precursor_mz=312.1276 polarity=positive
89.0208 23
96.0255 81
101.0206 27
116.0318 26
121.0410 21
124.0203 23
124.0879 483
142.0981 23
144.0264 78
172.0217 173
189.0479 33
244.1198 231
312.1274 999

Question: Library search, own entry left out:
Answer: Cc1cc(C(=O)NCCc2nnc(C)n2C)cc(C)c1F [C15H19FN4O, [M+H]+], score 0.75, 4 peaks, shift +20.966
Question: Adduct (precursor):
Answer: [M+H]+
Question: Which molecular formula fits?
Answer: C13H15F2N5O2
Question: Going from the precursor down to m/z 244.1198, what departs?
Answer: CH2F2O
Question: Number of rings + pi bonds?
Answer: 8
Question: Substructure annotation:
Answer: amide; pyridine
Question: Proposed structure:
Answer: CC(C)c1nnc(CNC(=O)c2ccnc(OC(F)F)c2)[nH]1
Question: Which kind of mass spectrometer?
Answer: Bruker timsTOF Pro 2
Question: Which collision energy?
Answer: 20/40/60 eV combined
Question: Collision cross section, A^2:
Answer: 177.2
